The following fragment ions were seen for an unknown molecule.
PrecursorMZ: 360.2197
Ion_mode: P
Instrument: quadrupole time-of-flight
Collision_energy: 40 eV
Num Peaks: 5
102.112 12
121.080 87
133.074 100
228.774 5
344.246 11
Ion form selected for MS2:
[M+H]+
What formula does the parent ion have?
C19H27FN5O+
Which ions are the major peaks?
133.074 C8H9N2+
Provide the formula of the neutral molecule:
C19H26FN5O
Rings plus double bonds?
9
Common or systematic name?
(5R,6S)-1-ethyl-5-({[1-(5-fluoropyridin-3-yl)ethyl]amino}methyl)-6-(1-methyl-1H-pyrazol-4-yl)piperidin-2-one
SMILES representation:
CCN1C(=O)CCC(CNC(C)c2cncc(F)c2)C1c1cnn(C)c1
